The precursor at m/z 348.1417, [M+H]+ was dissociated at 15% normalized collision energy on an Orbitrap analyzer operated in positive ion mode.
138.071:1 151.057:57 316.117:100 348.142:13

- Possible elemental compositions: C14H23ClFN5S (-0.7 ppm), C11H26FN3O4S2 (-1.3 ppm), C19H22FNO2S (-3.2 ppm); 34 CHNOPSFCl formulas within 5 ppm
- What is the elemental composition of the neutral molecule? C19H22FNO2S
- Write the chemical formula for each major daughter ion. 316.117 C18H19FNOS+, 151.057 C9H11S+
- Best-matching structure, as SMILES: COC(CNC(=O)C1(c2cccs2)CCCC1)c1cccc(F)c1
